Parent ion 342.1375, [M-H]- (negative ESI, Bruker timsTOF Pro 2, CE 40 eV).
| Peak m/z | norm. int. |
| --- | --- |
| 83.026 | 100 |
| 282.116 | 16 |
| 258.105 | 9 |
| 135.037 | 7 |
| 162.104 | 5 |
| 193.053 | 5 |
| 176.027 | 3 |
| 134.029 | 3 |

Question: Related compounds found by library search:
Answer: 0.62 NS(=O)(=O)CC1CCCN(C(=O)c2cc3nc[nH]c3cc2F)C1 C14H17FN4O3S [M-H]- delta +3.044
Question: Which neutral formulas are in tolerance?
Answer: C17H18FN5O2 (+0.9 ppm), C14H27F2NO2S2 (-1.0 ppm), C19H22ClN3O (-1.1 ppm), C12H27ClN3O4P (+5.8 ppm), C9H23ClFN9S (-6.4 ppm); 48 CHNOPSFCl formulas within 10 ppm
Question: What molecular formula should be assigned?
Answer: C17H18FN5O2
Question: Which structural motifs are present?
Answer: amide, benzene ring, imidazole, aryl fluoride
Question: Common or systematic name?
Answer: 6-fluoro-N-[1-(5-methyl-1,2,4-oxadiazol-3-yl)cyclohexyl]-1H-1,3-benzodiazole-4-carboxamide
Question: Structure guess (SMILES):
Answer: Cc1nc(C2(NC(=O)c3cc(F)cc4[nH]cnc34)CCCCC2)no1
